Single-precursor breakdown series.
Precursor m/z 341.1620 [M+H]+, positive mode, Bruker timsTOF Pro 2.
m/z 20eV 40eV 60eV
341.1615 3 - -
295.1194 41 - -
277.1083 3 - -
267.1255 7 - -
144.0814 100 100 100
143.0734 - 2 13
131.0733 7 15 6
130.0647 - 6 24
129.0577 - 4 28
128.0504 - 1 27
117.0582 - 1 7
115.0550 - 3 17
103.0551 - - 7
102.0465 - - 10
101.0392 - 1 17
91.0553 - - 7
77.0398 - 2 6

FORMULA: C18H20N4O3
SMILES: O=C(CN(C)c1cccc(C#C)c1)Nc1c(C(=O)OCC)cnn1C
NAME: ethyl 5-{2-[(3-ethynylphenyl)(methyl)amino]acetamido}-1-methyl-1H-pyrazole-4-carboxylate
